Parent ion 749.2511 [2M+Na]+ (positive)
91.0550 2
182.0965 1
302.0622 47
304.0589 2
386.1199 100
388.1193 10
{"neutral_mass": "363.1304", "formula": "C19H22FNO3S", "precursor_ion": "C38H44F2N2NaO6S2+", "smiles": "Cc1ccc(F)c(S(=O)(=O)N(Cc2ccccc2)C(CO)C2CC2)c1", "instrument": "Bruker timsTOF Pro 2", "collision_energy": "60 eV", "ccs": "264.8"}
